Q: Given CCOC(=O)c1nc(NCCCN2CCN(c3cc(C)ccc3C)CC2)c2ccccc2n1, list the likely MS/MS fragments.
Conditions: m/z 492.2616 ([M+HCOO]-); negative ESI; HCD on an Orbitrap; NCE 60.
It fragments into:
m/z	norm. int.	assignment
446.2545	5	C26H32N5O2-
216.0769	4	C11H10N3O2-
144.0559	100	C8H6N3-
142.0402	2	C8H4N3-
117.0453	5
